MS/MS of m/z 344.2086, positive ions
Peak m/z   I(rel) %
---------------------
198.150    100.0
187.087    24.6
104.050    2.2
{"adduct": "[M+H]+", "neutral_mass": "343.2008", "formula": "C18H25N5O2", "precursor_ion": "C18H26N5O2+", "fragments": "198.150 C11H20NO2+", "smiles": "O=C(CCCn1nnc(-c2ccccc2)n1)N1CCCC(CO)CC1", "instrument": "Bruker timsTOF Pro 2", "collision_energy": "20 eV", "ccs": "259.7"}
